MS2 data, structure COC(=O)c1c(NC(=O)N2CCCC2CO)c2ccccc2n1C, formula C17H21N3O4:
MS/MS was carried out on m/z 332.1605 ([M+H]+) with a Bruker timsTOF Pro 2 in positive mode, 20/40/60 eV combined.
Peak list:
MZ 173.072 INT 999 = C10H9N2O+
MZ 145.077 INT 488 = C9H9N2+
MZ 205.098 INT 182 = C11H13N2O2+
MZ 128.071 INT 133 = C6H10NO2+
MZ 199.051 INT 113 = C11H7N2O2+
MZ 300.135 INT 100 = C16H18N3O3+
MZ 102.092 INT 55 = C5H12NO+
MZ 85.065 INT 53 = C5H9O+
MZ 143.061 INT 52 = C9H7N2+
MZ 332.161 INT 41 = C17H22N3O4+
MZ 216.077 INT 35 = C11H10N3O2+
MZ 118.065 INT 30
MZ 128.050 INT 28 = C9H6N+
